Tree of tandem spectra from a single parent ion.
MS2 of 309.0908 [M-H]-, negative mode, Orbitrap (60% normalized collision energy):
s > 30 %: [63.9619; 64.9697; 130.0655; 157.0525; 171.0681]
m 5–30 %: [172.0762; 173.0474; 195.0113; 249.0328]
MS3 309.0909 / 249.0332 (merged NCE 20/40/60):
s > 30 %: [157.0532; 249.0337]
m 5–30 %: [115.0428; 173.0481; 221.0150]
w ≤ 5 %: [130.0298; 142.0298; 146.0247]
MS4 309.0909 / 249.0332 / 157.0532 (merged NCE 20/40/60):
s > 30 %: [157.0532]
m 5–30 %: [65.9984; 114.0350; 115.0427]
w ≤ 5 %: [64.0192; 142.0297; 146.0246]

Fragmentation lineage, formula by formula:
C14H17N2O4S-, minus C3H8O gives C11H9N2O3S-, minus CH2NO2S gives C10H7NO-
What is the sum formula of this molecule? C14H18N2O4S
Report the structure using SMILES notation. COCCNS(=O)(=O)c1ccc(-c2c(C)noc2C)cc1
So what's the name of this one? 4-(3,5-DIMETHYL-1,2-OXAZOL-4-YL)-N-(2-METHOXYETHYL)BENZENE-1-SULFONAMIDE
